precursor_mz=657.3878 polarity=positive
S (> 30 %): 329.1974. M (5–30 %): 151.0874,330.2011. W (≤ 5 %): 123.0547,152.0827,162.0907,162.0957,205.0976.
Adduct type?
[2M+H]+
From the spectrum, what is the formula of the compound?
C18H24N4O2
Q: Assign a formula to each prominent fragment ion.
329.1974 C18H25N4O2+, 151.0874 C8H11N2O+
functional_groups:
amide, methoxy, pyridine, pyrrolidine, pyrazole
Structure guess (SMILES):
c1(C)nn(CC)c(C)c1C(=O)N1CCC(c2cccnc2OC)C1
Known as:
3-[1-(1-ethyl-3,5-dimethyl-1H-pyrazole-4-carbonyl)pyrrolidin-3-yl]-2-methoxypyridine
Instrument:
Bruker timsTOF Pro 2
Collision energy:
40 eV
CCS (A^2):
261.6
